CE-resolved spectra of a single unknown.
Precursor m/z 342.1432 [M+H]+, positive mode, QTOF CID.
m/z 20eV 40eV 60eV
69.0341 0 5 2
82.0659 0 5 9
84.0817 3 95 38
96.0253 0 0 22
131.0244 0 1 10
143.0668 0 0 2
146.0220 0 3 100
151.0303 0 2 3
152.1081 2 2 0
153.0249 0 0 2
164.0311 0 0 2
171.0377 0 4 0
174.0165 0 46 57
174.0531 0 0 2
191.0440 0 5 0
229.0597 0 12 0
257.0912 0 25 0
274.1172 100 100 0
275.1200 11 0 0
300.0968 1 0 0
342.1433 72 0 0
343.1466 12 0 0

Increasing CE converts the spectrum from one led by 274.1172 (C12H15F3N3O+) to one led by 146.0220 (C6H3F3N+).
fragments: 274.1172 C12H15F3N3O+; 257.0912 C12H12F3N2O+; 229.0597 C10H8F3N2O+; 174.0165 C7H3F3NO+; 146.0220 C6H3F3N+; 131.0244 C7H3N2O+; 84.0817 C5H10N+
formula: C16H18F3N3O2
smiles: C1CN(C(=O)C2CC2)CCC1NC(=O)c1cccnc1C(F)(F)F
